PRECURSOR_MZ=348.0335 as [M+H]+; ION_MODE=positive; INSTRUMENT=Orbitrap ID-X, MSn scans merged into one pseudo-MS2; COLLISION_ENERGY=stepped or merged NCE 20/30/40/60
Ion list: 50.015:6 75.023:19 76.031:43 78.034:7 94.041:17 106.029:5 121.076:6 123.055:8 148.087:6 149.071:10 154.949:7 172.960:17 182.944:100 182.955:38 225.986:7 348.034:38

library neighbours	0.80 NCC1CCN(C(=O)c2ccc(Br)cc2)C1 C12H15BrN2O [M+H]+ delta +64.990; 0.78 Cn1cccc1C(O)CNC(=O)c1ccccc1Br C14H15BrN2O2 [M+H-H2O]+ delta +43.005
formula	C15H14BrN3O2
fragments	225.986 C9H9BrNO+; 182.944 C7H4BrO+; 154.949 C6H4Br+; 149.071 C8H9N2O+; 123.055 C6H7N2O+; 78.034 C5H4N+; 76.031 C6H4+; 75.023 C6H3+
groups	amide; benzene ring; pyridine; aryl bromide
smiles	O=C(NCCNC(=O)c1ccccc1Br)c1ccncc1
